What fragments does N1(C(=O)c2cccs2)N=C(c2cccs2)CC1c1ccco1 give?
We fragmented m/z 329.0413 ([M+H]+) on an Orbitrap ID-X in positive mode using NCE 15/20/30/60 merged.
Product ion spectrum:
65.0386  7; 110.0062  2; 110.9897  100; 122.0237  3; 173.0301  3; 245.0378  3; 261.0150  55; 329.0415  11
